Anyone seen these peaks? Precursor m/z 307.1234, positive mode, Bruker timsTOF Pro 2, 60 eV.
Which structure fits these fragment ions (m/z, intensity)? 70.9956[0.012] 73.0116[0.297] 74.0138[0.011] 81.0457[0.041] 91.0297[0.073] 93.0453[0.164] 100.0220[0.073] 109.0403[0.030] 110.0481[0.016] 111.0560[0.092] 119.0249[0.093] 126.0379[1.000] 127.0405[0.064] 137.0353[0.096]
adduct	[M+H]+
neutral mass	306.1150
precursor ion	C14H19N4O2S+
fragments	137.0353 C6H5N2O2+, 126.0379 C6H8NS+, 119.0249 C6H3N2O+, 111.0560 C5H7N2O+, 93.0453 C5H5N2+
formula	C14H18N4O2S
rdbe	8
groups	urea, pyridine, thiazole
smiles	CCOc1ncccc1NC(=O)NC(C)c1nc(C)cs1
